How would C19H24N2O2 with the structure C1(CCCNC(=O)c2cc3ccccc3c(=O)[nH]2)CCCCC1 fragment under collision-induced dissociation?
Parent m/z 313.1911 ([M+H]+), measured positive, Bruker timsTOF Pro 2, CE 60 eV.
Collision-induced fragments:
Mass Abund Annotation
89.0389 100
116.0500 3 C8H6N+
117.0339 15
144.0450 82 C9H6NO+
162.0561 2
